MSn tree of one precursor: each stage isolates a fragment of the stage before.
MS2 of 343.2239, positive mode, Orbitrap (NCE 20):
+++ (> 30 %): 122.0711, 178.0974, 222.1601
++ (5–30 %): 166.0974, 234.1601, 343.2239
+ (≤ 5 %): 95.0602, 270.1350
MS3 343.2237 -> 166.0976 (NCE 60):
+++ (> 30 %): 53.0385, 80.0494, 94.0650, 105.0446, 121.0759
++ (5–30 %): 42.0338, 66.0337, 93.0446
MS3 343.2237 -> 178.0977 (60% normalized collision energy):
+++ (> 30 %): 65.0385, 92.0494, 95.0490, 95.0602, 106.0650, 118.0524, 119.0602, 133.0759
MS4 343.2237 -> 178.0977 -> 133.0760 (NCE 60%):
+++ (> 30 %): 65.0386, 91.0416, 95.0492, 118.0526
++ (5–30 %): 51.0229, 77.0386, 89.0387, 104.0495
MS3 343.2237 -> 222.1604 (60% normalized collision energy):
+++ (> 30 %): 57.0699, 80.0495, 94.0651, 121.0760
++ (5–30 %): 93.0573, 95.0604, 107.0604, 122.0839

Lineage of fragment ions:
C18H27N6O+ -(C10H15N3)-> C8H12N3O+
C18H27N6O+ -(C9H15N3)-> C9H12N3O+ -(CH3NO)-> C8H9N2+
C18H27N6O+ -(C6H7N3)-> C12H20N3O+
Which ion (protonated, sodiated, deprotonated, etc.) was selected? [M+H]+. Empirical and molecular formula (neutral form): C18H26N6O. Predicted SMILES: Cc1cnc(NCC2CC(=O)N(C(C)(C)C)C2c2cnn(C)c2)nc1.
